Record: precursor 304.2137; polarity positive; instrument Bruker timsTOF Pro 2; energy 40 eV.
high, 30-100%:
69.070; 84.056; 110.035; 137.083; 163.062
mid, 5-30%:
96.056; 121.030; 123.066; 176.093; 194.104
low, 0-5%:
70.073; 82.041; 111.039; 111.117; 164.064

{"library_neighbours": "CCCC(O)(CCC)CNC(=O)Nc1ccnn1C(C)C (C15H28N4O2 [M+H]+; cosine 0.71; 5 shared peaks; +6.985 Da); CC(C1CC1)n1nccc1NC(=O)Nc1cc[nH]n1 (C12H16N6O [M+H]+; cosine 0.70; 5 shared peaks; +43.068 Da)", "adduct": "[M+H]+", "formula": "C16H25N5O", "precursor_ion": "C16H26N5O+", "smiles": "CN(C(=O)Nc1ccn(CCC#N)n1)C1CCCCCCC1"}
